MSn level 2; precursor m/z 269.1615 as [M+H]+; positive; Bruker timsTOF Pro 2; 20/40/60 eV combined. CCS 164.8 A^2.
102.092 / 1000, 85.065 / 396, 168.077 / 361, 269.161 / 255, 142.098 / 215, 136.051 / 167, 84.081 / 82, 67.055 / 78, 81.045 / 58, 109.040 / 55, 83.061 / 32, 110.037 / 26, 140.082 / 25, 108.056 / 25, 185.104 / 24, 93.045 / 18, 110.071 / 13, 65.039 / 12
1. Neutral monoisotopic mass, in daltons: 268.1535
2. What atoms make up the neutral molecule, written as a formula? C12H20N4O3
3. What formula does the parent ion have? C12H21N4O3+
4. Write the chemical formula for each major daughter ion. 168.077 C7H10N3O2+; 142.098 C6H12N3O+; 136.051 C6H6N3O+; 102.092 C5H12NO+; 85.065 C5H9O+
5. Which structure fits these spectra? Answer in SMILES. COCCn1cc(NC(=O)NCC2CCCO2)cn1
